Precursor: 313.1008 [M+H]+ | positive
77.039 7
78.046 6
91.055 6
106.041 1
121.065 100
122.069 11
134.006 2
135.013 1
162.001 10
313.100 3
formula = C17H16N2O2S
fragments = 162.001 C8H4NOS+; 121.065 C8H9O+; 91.055 C7H7+; 78.046 C6H6+; 77.039 C6H5+
smiles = COc1ccc(CN(C)C(=O)c2ccc3ncsc3c2)cc1
name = N-[(4-methoxyphenyl)methyl]-N-methyl-1,3-benzothiazole-6-carboxamide
instrument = Bruker timsTOF Pro 2
collision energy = stepped 20/40/60 eV
ccs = 175.8
